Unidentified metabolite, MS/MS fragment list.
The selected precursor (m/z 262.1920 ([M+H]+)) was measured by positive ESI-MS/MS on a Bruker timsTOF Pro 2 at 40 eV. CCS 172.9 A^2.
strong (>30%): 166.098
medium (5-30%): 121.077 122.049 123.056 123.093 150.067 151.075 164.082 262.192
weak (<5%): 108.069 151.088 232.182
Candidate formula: C15H23N3O
What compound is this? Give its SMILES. CC1CCC(NC(=O)c2ccnc(N(C)C)c2)CC1
Name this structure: 2-(dimethylamino)-N-[(1r,4r)-4-methylcyclohexyl]pyridine-4-carboxamide
